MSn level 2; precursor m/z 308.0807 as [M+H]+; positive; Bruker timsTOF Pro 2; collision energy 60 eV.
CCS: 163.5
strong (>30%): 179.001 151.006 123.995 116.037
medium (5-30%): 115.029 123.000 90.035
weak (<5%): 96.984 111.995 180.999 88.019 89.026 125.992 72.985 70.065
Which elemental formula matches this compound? C14H14ClN3O3
Fragment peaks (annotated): 179.001 C8H4ClN2O+; 151.006 C7H4ClN2+; 116.037 C7H4N2+; 115.029 C7H3N2+; 90.035 C6H4N+
Annotation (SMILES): O=C(O)CC1CCCN1C(=O)c1cnn2cccc(Cl)c12
Name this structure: 2-(1-{4-chloropyrazolo[1,5-a]pyridine-3-carbonyl}pyrrolidin-2-yl)acetic acid
